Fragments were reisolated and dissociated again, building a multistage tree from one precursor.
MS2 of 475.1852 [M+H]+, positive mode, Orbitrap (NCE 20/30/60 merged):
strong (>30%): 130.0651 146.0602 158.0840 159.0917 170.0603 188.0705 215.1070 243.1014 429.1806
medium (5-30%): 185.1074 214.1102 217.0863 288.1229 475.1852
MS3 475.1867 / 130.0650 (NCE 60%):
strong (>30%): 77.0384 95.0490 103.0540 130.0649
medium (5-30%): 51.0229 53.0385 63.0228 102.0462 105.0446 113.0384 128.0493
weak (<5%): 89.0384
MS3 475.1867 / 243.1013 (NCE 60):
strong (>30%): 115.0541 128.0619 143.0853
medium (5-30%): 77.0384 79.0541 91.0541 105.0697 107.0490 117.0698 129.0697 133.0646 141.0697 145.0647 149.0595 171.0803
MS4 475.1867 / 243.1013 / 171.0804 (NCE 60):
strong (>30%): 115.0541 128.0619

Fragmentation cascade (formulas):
C27H27N2O6+, minus C18H19NO6 gives C9H8N+
C27H27N2O6+, minus C12H12N2O3 gives C15H15O3+, minus C3H4O2 gives C12H11O+
Assigned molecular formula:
C27H26N2O6
Predicted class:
Carboxylic acids and derivatives
Any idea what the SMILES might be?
CC(Oc1ccc2c3c(c(=O)oc2c1)CCCC3)C(=O)NC(Cc1c[nH]c2ccccc12)C(=O)O
